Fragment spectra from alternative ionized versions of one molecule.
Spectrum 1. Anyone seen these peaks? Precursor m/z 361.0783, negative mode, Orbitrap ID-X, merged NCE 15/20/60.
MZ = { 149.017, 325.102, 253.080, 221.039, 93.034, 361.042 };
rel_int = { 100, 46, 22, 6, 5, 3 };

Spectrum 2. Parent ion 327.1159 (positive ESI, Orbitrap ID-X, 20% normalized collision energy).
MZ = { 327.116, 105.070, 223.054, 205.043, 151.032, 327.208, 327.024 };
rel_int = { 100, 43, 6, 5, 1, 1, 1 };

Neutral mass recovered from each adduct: 326.1089 from 361.0783 as [M+Cl]-, 326.1086 from 327.1159 as [M+H]+.
Question: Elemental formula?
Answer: C18H18N2O2S
Question: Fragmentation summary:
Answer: from the [M+H]+ precursor, 223.054 C10H11N2O2S+; 205.043 C10H9N2OS+; 105.070 C8H9+
Question: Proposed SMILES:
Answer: O=C(O)CCn1c(SCCc2ccccc2)nc2ccccc21
